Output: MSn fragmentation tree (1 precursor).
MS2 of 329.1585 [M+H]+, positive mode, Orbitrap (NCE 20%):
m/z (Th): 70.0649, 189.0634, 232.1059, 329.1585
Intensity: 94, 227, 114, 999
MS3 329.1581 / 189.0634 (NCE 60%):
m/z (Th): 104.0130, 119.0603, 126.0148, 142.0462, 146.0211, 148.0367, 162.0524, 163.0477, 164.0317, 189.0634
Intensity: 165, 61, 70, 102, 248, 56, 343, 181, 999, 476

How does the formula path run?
C15H20F3N4O+, minus C7H12N2O gives C8H8F3N2+
Q: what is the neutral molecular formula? C15H19F3N4O. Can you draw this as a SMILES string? c1cc(N2CCN(C3CCCNC3=O)CC2)ncc1C(F)(F)F.
